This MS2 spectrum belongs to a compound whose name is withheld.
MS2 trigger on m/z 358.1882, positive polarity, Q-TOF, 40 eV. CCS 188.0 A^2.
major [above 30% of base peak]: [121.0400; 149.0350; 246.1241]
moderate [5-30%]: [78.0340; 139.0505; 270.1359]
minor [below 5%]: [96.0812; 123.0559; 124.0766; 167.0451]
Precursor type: [M+H]+. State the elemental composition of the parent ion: C18H24N5O3+. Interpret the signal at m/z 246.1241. C13H16N3O2+. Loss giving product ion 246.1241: C5H8N2O. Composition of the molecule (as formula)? C18H23N5O3. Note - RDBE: 10. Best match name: 6-{2-[5-(propan-2-yl)-1,2,4-oxadiazol-3-yl]azepane-1-carbonyl}pyridine-3-carboxamide. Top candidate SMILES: CC(C)c1nc(C2CCCCCN2C(=O)c2ccc(C(N)=O)cn2)no1.
